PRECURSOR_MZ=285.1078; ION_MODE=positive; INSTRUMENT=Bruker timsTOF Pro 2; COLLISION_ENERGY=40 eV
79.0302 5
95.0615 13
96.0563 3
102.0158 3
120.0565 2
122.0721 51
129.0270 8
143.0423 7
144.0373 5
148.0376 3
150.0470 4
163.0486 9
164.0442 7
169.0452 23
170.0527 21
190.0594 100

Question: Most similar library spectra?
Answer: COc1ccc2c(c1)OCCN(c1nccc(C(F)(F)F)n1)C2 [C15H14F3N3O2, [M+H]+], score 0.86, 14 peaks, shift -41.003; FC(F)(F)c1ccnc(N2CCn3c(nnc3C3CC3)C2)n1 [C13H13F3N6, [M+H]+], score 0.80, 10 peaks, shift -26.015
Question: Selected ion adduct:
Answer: [M+H]+
Question: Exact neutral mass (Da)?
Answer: 284.0997
Question: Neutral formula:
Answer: C11H11F3N6
Question: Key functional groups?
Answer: pyrimidine; trifluoromethyl
Question: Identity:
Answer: N1-(pyrazin-2-yl)-N2-[4-(trifluoromethyl)pyrimidin-2-yl]ethane-1,2-diamine
Question: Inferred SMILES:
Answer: FC(F)(F)c1ccnc(NCCNc2cnccn2)n1
